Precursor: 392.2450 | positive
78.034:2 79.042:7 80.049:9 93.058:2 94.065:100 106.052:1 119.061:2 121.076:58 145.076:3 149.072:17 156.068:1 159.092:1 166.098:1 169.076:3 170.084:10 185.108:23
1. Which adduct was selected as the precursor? [M+H]+
2. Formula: C23H29N5O
3. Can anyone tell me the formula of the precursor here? C23H30N5O+
4. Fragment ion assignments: 185.108 C12H13N2+; 121.076 C7H9N2+; 94.065 C6H8N+
5. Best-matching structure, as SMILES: CC(C)n1c(C2CCCN(C(=O)c3ccnc(N(C)C)c3)C2)nc2ccccc21
6. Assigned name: N,N-dimethyl-4-{3-[1-(propan-2-yl)-1H-1,3-benzodiazol-2-yl]piperidine-1-carbonyl}pyridin-2-amine
7. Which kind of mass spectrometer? Bruker timsTOF Pro 2
8. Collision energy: 60 eV
9. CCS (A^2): 201.2
